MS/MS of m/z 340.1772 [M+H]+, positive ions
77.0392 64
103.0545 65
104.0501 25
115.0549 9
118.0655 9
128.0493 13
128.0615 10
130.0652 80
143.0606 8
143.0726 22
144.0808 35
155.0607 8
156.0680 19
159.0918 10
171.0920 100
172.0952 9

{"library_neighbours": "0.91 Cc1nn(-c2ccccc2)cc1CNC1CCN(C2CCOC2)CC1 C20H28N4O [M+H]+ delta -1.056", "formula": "C18H21N5O2", "smiles": "Cc1noc(C2COCCN2Cc2cn(-c3ccccc3)nc2C)n1", "instrument": "Bruker timsTOF Pro 2", "collision_energy": "60 eV", "ccs": "177.4"}
